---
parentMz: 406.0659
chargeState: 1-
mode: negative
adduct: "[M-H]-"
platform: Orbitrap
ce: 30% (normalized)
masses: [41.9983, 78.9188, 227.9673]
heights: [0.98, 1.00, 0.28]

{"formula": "C19H22BrNO4", "fragments": "227.9673 C8H7BrNO2-, 78.9188 Br-, 41.9983 CNO-", "rdbe": "9", "smiles": "COc1ccc(Br)c(C(=O)NCC(OCCO)c2ccc(C)cc2)c1"}
